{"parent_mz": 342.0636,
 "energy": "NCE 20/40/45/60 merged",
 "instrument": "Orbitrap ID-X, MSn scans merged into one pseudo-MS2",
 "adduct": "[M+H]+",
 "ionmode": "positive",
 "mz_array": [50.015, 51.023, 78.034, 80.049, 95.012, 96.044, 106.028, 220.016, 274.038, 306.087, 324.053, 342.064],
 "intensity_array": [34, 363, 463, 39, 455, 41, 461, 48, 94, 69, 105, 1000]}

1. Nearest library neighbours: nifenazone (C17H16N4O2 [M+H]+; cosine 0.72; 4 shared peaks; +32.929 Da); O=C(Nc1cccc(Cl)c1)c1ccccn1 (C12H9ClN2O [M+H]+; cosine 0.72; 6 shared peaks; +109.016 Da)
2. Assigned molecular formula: C17H12ClN3O3
3. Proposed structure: O=C(Nc1ccc(NC(=O)c2ccco2)c(Cl)c1)c1cccnc1
